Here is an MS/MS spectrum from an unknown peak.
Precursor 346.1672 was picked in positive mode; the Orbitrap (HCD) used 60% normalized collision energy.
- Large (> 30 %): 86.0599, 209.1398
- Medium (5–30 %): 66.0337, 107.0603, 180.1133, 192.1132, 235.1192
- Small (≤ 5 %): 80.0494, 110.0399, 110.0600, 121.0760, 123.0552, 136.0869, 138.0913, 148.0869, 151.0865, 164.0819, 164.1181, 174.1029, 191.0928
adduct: [M+H]+
formula: C17H20FN5O2
smiles: Cc1cc(N2CCOCC2)nc(CNC(=O)Nc2ccccc2F)n1
